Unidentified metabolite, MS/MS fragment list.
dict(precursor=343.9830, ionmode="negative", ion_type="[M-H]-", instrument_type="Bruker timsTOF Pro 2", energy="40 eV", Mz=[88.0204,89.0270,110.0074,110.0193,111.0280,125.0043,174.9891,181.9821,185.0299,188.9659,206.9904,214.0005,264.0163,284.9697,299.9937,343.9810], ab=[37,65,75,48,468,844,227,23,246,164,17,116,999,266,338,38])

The [M-H]- assignment implies a neutral mass of 343.9830 + 1.0073 = 344.9903 Da.
Of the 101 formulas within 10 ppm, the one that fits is C13H12ClNO4S2 (+1.9 ppm, RDBE 8).
Assigned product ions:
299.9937 C12H11ClNO2S2-, loss of carbon dioxide (CO2)
284.9697 C11H8ClNO2S2-, loss of C2H3O2
264.0163 C12H10NO2S2-, loss of CHClO2
174.9891 C6H7O2S2-, loss of C7H4ClNO2
111.0280 C6H7S-, loss of C7H4ClNO4S
110.0193 C6H6S-, loss of C7H5ClNO4S
89.0270 C6H3N-, loss of C7H8ClO4S2
88.0204 C6H2N-, loss of C7H9ClO4S2
Structure: CCc1ccc(S(=O)(=O)Nc2ccc(Cl)c(C(=O)O)c2)s1 (C13H12ClNO4S2).
